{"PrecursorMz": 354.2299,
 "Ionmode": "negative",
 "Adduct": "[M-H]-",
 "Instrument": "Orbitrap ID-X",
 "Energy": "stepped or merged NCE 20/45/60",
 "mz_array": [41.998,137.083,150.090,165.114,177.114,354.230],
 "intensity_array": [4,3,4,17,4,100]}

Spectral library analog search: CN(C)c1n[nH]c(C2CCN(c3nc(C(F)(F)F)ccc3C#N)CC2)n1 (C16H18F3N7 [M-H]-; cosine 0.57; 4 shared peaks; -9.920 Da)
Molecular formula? C20H29N5O
Peak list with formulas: 177.114 C9H13N4-, 165.114 C8H13N4-, 150.090 C7H10N4-, 137.083 C6H9N4-, 41.998 CNO-
Telltale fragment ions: 41.998 = cyanate
What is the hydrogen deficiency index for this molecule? 9
Annotated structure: Cc1ccc(C(C)(C)C(=O)N2CCC(c3nc(N(C)C)n[nH]3)CC2)cc1
